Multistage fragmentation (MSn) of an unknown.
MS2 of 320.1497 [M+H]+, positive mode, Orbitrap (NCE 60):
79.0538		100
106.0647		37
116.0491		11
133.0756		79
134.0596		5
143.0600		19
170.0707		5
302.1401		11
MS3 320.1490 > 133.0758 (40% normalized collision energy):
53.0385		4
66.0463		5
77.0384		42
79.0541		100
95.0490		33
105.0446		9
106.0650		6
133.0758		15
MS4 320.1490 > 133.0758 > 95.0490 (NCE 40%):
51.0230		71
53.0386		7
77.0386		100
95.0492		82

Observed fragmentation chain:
C18H18N5O+ -(C10H9N3O)-> C8H9N2+
formula: C18H17N5O
smiles: O=C(Nc1cccc(-c2ccn[nH]2)c1)c1ncnc2c1CCCC2
